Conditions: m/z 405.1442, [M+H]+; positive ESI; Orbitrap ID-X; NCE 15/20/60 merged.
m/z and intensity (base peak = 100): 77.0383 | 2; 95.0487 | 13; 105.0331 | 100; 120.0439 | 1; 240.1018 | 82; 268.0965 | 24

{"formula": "C23H20N2O5", "rdbe": "15", "class": "Carboxylic acids and derivatives / Amino acids, peptides, and analogues", "smiles": "O=C(O)c1ccc(NC(=O)C(Cc2ccc(O)cc2)NC(=O)c2ccccc2)cc1", "name": "bentiromide"}
